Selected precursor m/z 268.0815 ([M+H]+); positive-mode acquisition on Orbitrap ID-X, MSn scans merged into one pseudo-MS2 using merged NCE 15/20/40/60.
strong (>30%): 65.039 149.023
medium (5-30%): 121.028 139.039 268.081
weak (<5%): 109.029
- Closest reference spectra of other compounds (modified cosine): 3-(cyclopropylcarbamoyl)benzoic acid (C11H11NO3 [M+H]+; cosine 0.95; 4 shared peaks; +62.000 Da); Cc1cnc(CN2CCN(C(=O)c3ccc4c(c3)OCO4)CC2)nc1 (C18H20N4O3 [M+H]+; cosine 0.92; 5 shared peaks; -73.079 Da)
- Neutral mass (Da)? 267.0743
- Possible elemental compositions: C12H13NO6 (-0.2 ppm), C9H14FNO7 (-4.5 ppm), C7H13F4NO5 (+4.6 ppm); 12 CHNOPSFCl formulas within 5 ppm
- Predicted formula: C12H13NO6
- Interpreted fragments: 149.023 C8H5O3+, 121.028 C7H5O2+, 65.039 C5H5+
- Structural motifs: carboxylic acid; amide; alcohol; benzene ring
- Report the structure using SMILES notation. CC(O)(CNC(=O)c1ccc2c(c1)OCO2)C(=O)O
